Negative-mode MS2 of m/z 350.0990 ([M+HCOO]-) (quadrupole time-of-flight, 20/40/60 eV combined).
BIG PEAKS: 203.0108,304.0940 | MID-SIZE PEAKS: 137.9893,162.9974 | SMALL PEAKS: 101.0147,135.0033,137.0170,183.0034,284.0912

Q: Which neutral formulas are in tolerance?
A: C12H17F2N3O2S (-0.5 ppm), C9H18F3N3O3S (-4.3 ppm), C17H14F3NO (-6.4 ppm), C12H20NO6P (-6.6 ppm); 43 CHNOPSFCl formulas within 10 ppm
Q: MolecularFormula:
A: C12H17F2N3O2S
Q: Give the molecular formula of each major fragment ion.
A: 304.0940 C12H16F2N3O2S-, 183.0034 C7H4FN2OS-, 162.9974 C7H3N2OS-, 137.9893 C5H2N2OS-
Q: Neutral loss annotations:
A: CH2O2 (formic acid from the adduct) to 304.0940
Q: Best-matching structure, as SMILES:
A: O=C(Cc1csc(NCC(F)F)n1)N1CCCC(O)C1
Q: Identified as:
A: 2-{2-[(2,2-difluoroethyl)amino]-1,3-thiazol-4-yl}-1-(3-hydroxypiperidin-1-yl)ethan-1-one
